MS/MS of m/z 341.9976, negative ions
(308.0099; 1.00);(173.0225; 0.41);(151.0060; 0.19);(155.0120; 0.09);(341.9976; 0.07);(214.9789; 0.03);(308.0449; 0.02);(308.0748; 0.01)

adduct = [M-H]-
candidate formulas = C10H7ClFN7O2S (-1.7 ppm), C18H2F5NO (-2.3 ppm), C12H11Cl2N5OS (-3.7 ppm); 52 CHNOPSFCl formulas within 5 ppm
formula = C12H11Cl2N5OS
smiles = Cn1cc(Cl)c(C(=O)NNC(=S)Nc2cccc(Cl)c2)n1
instrument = Orbitrap ID-X
collision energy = 20% (normalized)
